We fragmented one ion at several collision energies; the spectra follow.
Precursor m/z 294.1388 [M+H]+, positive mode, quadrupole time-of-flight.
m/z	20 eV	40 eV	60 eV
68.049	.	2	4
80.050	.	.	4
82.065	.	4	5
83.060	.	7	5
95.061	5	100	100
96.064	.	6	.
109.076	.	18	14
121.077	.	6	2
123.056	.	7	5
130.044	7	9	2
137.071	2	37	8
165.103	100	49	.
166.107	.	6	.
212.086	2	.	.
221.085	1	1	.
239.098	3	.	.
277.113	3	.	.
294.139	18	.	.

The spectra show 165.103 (C9H13N2O+) as the strongest signal at low energy, with 95.061 (C5H7N2+) taking its place at high energy.
fragments	165.103 C9H13N2O+, 137.071 C7H9N2O+, 109.076 C6H9N2+, 95.061 C5H7N2+
formula	C13H19N5OS
smiles	CCc1nsc(NC2CCCOC2c2cnn(C)c2)n1
